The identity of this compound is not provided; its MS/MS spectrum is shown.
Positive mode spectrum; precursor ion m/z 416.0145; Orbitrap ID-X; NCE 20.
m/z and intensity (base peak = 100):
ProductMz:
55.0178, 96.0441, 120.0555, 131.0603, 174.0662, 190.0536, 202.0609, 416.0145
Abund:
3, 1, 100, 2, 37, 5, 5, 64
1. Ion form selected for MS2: [M+H]+
2. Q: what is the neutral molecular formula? C17H11BrFN5O2
3. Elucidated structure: Fc1ccc(Br)cc1-c1noc(CCc2nc(-c3ccccn3)no2)n1
